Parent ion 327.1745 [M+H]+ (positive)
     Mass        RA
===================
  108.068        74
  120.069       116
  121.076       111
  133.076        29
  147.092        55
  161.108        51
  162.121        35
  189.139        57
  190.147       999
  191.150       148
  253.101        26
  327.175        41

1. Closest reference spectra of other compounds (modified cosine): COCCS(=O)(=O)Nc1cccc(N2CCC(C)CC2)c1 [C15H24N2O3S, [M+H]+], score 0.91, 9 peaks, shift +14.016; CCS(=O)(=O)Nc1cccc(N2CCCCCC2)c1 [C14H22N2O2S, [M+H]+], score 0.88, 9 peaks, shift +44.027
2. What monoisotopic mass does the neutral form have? 326.1664
3. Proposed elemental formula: C16H26N2O3S
4. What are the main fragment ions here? 190.147 C12H18N2+; 121.076 C7H9N2+; 120.069 C7H8N2+
5. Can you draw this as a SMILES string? COC(C)CS(=O)(=O)Nc1cccc(N2CCCCCC2)c1
6. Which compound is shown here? N-[3-(azepan-1-yl)phenyl]-2-methoxypropane-1-sulfonamide
7. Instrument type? Bruker timsTOF Pro 2
8. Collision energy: 40 eV
9. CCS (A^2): 181.8
